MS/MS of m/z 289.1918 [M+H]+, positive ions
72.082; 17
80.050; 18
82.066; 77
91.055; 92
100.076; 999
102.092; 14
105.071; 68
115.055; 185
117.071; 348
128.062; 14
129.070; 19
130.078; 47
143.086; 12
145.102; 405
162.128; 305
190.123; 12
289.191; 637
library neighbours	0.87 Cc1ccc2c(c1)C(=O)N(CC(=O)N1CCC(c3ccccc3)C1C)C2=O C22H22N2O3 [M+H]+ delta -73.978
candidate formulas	C17H24N2O2 (+2.6 ppm), C10H21FN8O (+7.9 ppm), C12H22F2N6 (-10.0 ppm); 11 CHNOPSFCl formulas within 10 ppm
formula	C17H24N2O2
fragments	162.128 C11H16N+; 145.102 C11H13+; 117.071 C9H9+; 115.055 C9H7+; 105.071 C8H9+; 100.076 C5H10NO+; 91.055 C7H7+; 82.066 C5H8N+
smiles	Cc1ccccc1C1(CNC(=O)C2NCCOC2C)CC1
name	(2R,3S)-2-methyl-N-{[1-(2-methylphenyl)cyclopropyl]methyl}morpholine-3-carboxamide
instrument	Bruker timsTOF Pro 2
collision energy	stepped 20/40/60 eV
ccs	164.2
